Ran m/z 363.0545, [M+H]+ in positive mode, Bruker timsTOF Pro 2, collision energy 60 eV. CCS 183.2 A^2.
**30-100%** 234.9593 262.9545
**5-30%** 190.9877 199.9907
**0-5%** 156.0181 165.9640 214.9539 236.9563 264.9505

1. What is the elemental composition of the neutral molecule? C15H14ClF3N2OS
2. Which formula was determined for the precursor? C15H15ClF3N2OS+
3. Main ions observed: 262.9545 C10H3ClF3OS+, 234.9593 C9H3ClF3S+
4. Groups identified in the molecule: amide, primary amine, benzene ring, pyrrolidine, thiophene, trifluoromethyl, aryl chloride
5. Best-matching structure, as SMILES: Clc1c(C(=O)N2CCC(CN)C2)sc2cc(C(F)(F)F)ccc12
